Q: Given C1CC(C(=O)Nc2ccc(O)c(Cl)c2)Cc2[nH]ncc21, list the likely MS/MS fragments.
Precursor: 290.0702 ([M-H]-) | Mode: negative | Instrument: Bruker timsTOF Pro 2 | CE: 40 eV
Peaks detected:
78.035 19 C5H4N-
106.030 51 C6H4NO-
117.046 39 C7H5N2-
119.061 100 C7H7N2-
140.998 84
145.053 27
147.056 16 C8H7N2O-
160.051 24
167.985 12 C7H3ClNO2-
224.084 12 C13H10N3O-
254.095 19 C14H12N3O2-
290.070 30 C14H13ClN3O2-
CCS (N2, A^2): 169.9
